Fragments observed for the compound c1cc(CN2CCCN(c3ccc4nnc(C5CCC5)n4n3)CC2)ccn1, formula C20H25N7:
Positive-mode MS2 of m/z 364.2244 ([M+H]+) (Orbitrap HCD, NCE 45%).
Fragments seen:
80.049	6	C5H6N+
91.054	10
133.076	5	C8H9N2+
202.109	7	C10H12N5+
214.109	9	C11H12N5+
241.144	9	C14H17N4+
336.193	100	C18H22N7+
364.224	46	C20H26N7+
